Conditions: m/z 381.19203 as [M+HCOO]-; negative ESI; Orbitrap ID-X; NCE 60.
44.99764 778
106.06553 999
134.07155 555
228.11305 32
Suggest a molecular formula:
C20H24N4O
2D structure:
C1CC(C(=O)Nc2cccc(C)c2)CCN1c1ccc(C2CC2)nn1
Identify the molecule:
1-(6-cyclopropylpyridazin-3-yl)-N-(3-methylphenyl)piperidine-4-carboxamide
